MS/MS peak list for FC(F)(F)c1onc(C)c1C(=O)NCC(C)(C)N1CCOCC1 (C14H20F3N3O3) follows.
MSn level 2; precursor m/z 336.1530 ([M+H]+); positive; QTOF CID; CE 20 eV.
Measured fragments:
88.0764 9
178.0123 9
249.0851 93
336.1533 100
Ion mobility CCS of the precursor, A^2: 169.9
